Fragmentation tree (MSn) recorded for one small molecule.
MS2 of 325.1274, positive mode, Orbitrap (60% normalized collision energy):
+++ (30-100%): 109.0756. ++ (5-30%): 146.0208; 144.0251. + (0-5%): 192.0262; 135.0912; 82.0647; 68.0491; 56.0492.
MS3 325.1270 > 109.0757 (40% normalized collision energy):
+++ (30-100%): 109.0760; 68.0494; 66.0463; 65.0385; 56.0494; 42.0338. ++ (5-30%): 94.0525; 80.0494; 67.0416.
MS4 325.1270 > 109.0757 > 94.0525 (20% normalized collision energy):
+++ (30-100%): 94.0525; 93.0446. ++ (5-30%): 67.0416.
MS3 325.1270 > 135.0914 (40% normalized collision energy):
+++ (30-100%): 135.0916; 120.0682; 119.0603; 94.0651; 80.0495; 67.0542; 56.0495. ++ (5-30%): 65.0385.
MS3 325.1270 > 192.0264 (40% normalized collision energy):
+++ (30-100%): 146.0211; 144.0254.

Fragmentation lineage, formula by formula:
C15H16F3N4O+ -(C9H7F3N2O)-> C6H9N2+ -(CH3)-> C5H6N2+
C15H16F3N4O+ -(C7H5F3N2O)-> C8H11N2+
C15H16F3N4O+ -(C5H12FN3)-> C10H4F2NO+
{"adduct": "[M+H]+", "formula": "C15H15F3N4O", "smiles": "Cn1ncc2c1CCCN(C(=O)c1ncccc1C(F)(F)F)C2"}
